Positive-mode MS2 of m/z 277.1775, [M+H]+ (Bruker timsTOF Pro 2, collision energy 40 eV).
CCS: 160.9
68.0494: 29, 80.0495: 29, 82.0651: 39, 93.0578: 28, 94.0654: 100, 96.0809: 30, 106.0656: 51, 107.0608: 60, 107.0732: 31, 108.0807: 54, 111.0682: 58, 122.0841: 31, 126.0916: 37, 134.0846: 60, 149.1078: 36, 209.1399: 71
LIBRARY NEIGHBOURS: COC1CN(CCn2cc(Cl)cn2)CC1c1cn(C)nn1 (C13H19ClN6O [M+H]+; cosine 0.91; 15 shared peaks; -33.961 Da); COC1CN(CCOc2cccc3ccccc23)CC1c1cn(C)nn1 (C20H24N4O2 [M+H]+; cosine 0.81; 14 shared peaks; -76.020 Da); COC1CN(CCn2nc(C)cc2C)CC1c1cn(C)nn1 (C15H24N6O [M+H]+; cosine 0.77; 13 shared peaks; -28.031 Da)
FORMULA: C13H20N6O
RDBE: 7
GROUPS: methoxy; tertiary amine; pyrrolidine; pyrazole
SMILES: COC1CN(CCn2cccn2)CC1c1cn(C)nn1
